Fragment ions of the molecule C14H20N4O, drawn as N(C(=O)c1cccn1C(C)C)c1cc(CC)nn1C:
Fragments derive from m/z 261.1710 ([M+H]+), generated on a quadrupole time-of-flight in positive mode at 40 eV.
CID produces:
below 5%	66.035 [C4H4N+]
5-30%	124.051 [C5H6N3O+]; 136.076 [C8H10NO+]; 152.082 [C7H10N3O+]
above 30% of base peak	94.029 [C5H4NO+]
